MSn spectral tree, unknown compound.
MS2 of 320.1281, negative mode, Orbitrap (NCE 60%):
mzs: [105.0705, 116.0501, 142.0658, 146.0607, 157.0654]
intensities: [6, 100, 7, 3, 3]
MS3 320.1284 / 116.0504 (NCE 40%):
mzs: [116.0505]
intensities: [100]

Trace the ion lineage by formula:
C20H18NO3-, minus C12H12O3 gives C8H6N-
Q: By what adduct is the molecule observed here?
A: [M-H]-
Q: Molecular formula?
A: C20H19NO3
Q: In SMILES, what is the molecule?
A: Cc1ccc(C(=O)CC(C(=O)O)c2c[nH]c3ccccc23)c(C)c1
Q: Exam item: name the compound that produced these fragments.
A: Auxinole
